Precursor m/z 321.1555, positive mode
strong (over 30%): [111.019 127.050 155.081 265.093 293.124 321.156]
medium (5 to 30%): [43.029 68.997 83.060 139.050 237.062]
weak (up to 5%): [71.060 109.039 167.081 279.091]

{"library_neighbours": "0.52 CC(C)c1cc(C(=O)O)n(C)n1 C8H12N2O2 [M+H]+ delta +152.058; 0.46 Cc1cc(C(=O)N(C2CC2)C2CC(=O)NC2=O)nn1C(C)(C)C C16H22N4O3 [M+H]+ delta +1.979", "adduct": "[M+H]+", "candidate_formulas": "C15H20N4O4 (-0.7 ppm), C11H24F3N2O3P (+1.7 ppm), C15H26ClFN2S (-2.2 ppm), C9H21N8O3P (+2.5 ppm); 17 CHNOPSFCl formulas within 5 ppm", "formula": "C15H20N4O4", "precursor_ion": "C15H21N4O4+", "fragments": "293.124 C13H17N4O4+; 265.093 C11H13N4O4+; 127.050 C5H7N2O2+", "neutral_losses": "C2H4 (ethylene) to 293.124", "groups": "ester, pyrazole, pyrimidine", "smiles": "CCOC(=O)c1cnn(-c2nc(OCC)cc(OCC)n2)c1C", "instrument": "Orbitrap ID-X", "collision_energy": "stepped or merged NCE 20/30/60"}
